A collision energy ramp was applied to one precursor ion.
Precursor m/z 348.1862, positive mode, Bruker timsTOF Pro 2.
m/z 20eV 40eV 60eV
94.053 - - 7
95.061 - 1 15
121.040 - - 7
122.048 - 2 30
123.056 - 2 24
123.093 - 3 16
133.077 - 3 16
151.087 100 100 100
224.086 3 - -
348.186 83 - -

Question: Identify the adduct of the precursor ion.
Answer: [M+H]+
Question: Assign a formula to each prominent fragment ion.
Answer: 151.087 C8H11N2O+, 133.077 C8H9N2+, 123.093 C7H11N2+, 123.056 C6H7N2O+, 95.061 C5H7N2+
Question: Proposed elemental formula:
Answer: C17H25N5OS
Question: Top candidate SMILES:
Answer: CCCc1c(C(=O)N2CCCN(c3nc(C)cs3)CC2)cnn1C
